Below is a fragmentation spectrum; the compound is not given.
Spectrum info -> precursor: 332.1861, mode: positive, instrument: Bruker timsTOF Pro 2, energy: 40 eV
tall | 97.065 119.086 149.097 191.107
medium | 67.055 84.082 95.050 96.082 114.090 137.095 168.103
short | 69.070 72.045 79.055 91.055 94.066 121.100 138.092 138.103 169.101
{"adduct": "[M+H-NH3]+", "neutral_mass": "348.2049", "precursor_ion": "C19H26NO4+", "fragments": "191.107 C12H15O2+; 168.103 C9H14NO2+; 149.097 C10H13O+; 137.095 C9H13O+; 119.086 C9H11+; 97.065 C6H9O+; 96.082 C6H10N+; 95.050 C6H7O+", "formula": "C19H28N2O4", "rdbe": "7", "groups": "amide; benzene ring", "smiles": "Cc1cc(C)c(C)c(OCCC(=O)NCC2(C(N)=O)CCOCC2)c1"}
